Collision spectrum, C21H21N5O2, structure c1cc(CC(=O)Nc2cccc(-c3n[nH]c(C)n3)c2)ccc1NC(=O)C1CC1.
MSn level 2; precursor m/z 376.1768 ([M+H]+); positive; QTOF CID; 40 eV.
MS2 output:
Mass:
106.066, 174.092, 175.099, 243.125, 290.141, 308.152, 358.167
relative abundance:
63, 3, 95, 3, 2, 100, 5
ion:
C7H8N+, C11H12NO+, C9H11N4+, -, C17H16N5+, C17H18N5O+, C21H20N5O+
